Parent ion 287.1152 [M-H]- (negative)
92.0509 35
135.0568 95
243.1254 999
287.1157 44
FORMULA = C14H16N4O3
FRAGMENTS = 243.1254 C13H15N4O-; 135.0568 C7H7N2O-; 92.0509 C6H6N-
NEUTRAL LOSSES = CO2 (carbon dioxide) to 243.1254
NAME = 2-methyl-6-{[1-(1-methyl-1H-pyrazol-4-yl)ethyl]carbamoyl}pyridine-3-carboxylic acid
SMILES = Cc1nc(C(=O)NC(C)c2cnn(C)c2)ccc1C(=O)O
INSTRUMENT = Bruker timsTOF Pro 2
COLLISION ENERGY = 20 eV
CCS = 179.7
